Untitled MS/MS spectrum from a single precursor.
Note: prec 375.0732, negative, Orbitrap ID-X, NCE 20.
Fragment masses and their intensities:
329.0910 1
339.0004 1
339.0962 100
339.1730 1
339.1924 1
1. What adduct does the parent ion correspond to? [M+Cl]-
2. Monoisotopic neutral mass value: 340.1035
3. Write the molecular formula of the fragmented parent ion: C16H15ClF3N2O3-
4. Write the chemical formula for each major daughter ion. 339.0962 C16H14F3N2O3-
5. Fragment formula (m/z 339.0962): C16H14F3N2O3-
6. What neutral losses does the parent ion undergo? ClH (hydrogen chloride) to 339.0962
7. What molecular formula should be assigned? C16H15F3N2O3
8. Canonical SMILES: CC(O)(CNC(=O)c1c[nH]c(=O)c(C(F)(F)F)c1)c1ccccc1
